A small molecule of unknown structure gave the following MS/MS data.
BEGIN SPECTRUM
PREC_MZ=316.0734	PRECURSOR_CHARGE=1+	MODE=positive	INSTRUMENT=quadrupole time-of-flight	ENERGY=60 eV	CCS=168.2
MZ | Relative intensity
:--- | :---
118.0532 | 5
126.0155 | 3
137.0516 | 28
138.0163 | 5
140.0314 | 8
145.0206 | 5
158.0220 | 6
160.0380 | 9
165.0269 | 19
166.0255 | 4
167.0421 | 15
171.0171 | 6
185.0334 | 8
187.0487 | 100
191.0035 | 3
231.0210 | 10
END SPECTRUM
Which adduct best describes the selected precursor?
[M+H]+
Which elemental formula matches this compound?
C13H12F3N3OS
Suggested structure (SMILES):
Cc1cc(C(F)(F)F)c(C#N)c(SCC(=O)NC2CC2)n1
